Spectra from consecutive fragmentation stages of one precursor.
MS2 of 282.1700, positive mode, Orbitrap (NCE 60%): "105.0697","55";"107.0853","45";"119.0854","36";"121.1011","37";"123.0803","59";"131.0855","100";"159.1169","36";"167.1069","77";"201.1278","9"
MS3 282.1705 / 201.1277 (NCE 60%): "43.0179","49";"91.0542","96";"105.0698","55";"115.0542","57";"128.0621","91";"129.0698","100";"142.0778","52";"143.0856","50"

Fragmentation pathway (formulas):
C15H24NO4+, minus CH7NO3 gives C14H17O+
ADDUCT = [M+NH4]+
FORMULA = C15H20O4
CLASS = Organoheterocyclic compounds > Oxanes
NP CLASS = Terpenoids / Sesquiterpenoids / Pseudoguaiane sesquiterpenoids
SMILES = C=C(C(=O)O)C1CC2(C)C(=O)CCC23OC1CC3C
NAME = Ambrosic acid
